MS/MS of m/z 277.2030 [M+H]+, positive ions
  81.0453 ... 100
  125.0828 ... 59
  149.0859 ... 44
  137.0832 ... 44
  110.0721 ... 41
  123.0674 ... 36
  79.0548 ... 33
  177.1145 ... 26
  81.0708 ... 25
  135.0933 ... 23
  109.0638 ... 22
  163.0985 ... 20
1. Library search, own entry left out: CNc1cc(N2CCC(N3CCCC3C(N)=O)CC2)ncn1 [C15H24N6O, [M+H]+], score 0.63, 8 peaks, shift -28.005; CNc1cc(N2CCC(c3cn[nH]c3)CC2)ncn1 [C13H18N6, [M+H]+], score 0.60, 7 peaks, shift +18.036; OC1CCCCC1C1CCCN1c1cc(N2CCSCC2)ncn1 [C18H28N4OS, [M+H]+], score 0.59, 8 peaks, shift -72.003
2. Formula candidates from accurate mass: C12H25FN4O2 (-1.6 ppm), C15H24N4O (+2.6 ppm), C14H28O5 (+7.4 ppm); 8 CHNOPSFCl formulas within 10 ppm
3. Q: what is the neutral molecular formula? C15H24N4O
4. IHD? 6
5. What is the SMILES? CN(CC1CCCC1O)c1cc(NCC2CC2)ncn1
6. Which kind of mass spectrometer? Bruker timsTOF Pro 2
7. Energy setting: 60 eV
8. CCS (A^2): 170.7
